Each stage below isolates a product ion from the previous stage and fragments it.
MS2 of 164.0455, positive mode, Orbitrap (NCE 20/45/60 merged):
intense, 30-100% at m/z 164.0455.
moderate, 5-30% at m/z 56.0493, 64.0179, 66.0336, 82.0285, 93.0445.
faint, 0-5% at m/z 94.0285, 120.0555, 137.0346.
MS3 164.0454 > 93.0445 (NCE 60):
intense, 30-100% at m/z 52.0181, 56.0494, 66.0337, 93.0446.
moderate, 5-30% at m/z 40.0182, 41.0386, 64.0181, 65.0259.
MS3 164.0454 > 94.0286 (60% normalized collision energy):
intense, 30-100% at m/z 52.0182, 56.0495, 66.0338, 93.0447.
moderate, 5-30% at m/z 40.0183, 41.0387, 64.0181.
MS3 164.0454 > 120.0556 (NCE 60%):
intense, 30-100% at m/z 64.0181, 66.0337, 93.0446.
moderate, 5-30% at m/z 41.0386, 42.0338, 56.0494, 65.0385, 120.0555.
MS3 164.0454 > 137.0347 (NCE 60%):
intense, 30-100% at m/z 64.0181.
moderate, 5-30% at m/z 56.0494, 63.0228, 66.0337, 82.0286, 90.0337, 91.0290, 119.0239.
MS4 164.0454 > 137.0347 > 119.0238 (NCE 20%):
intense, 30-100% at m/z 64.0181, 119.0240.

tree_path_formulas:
C7H6N3O2+ -(CO2)-> C6H6N3+
C7H6N3O2+ -(CHN)-> C6H5N2O2+ -(H2O)-> C6H3N2O+
{"adduct": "[M+H]+", "formula": "C7H5N3O2", "name": "[1,2,4]TRIAZOLO[4,3-A]PYRIDINE-5-CARBOXYLIC ACID", "smiles": "O=C(O)c1cccc2nncn12"}
